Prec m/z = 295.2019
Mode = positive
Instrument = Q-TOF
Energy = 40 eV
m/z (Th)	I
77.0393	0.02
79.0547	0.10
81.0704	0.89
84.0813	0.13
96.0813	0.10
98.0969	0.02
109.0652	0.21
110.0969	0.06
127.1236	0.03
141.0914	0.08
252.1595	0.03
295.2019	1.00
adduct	[M+H]+
formula	C16H26N2O3
rdbe	5
groups	ester; amide; methoxy; tertiary amine; pyrrolidine
smiles	COC(=O)C1CCC(C(=O)N2CC3CN(C)CC3C2)CC1
